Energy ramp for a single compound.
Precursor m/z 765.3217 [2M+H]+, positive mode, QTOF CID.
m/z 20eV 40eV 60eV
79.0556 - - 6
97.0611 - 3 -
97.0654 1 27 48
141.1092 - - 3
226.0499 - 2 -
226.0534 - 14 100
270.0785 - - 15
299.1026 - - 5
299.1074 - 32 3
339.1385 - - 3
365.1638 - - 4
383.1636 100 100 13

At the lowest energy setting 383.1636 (C18H27N2O5S+) is the base peak; at the highest, 226.0534 (C10H12NO3S+) is.
Q: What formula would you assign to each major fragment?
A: 383.1636 C18H27N2O5S+, 270.0785 C12H16NO4S+, 226.0534 C10H12NO3S+, 97.0654 C6H9O+
Q: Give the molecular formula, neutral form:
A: C18H26N2O5S
Q: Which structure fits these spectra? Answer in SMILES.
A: CCNS(=O)(=O)c1ccc(C)c(C(=O)N2CCOC3(CCCOC3)C2)c1
